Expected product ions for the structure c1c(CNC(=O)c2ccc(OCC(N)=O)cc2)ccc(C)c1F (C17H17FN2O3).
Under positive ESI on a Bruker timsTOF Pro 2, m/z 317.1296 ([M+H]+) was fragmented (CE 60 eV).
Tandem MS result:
over 30%:
123.0609 [C8H8F+], 103.0543 [C8H7+], 77.0386 [C6H5+]
5 to 30%:
121.0289 [C7H5O2+], 102.0465 [C8H6+], 97.0449 [C6H6F+]
up to 5%:
121.0442 [C8H6F+], 101.0385 [C8H5+], 95.0294 [C6H4F+], 93.0334 [C6H5O+], 83.0292, 75.0228 [C6H3+]
